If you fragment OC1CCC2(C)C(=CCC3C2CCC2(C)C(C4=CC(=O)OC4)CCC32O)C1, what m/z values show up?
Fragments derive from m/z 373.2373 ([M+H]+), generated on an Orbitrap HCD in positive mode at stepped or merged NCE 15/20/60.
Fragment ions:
81.070|204
91.054|260
105.070|240
117.070|133
119.085|150
131.085|223
145.101|172
159.117|169
319.206|135
337.217|999
355.227|652
373.238|301
